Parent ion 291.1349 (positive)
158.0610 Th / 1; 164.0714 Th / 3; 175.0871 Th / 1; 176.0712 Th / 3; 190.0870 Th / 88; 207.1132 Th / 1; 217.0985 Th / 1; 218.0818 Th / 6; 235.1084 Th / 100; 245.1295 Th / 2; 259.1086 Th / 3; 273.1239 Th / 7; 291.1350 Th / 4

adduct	[M+H]+
formula	C15H18N2O4
smiles	CCC(=O)NC1CCc2cc(C(=O)OC)ccc2NC1=O
instrument	Bruker timsTOF Pro 2
collision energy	20 eV
ccs	169.6
